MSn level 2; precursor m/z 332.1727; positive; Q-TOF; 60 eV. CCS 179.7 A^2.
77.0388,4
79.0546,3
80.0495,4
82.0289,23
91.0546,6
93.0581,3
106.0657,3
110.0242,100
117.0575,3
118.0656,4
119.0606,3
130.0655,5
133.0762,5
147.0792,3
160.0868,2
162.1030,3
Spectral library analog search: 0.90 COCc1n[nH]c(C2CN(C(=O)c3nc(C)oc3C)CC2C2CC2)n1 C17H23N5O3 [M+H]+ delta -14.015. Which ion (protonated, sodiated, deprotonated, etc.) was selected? [M+H]+. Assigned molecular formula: C16H21N5O3. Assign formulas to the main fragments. 133.0762 C8H9N2+; 119.0606 C7H7N2+; 118.0656 C8H8N+; 110.0242 C5H4NO2+; 91.0546 C7H7+; 82.0289 C4H4NO+; 80.0495 C5H6N+; 77.0388 C6H5+. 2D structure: n1c(COC)n[nH]c1C1CN(C(=O)c2coc(C)n2)CC1C1CC1.
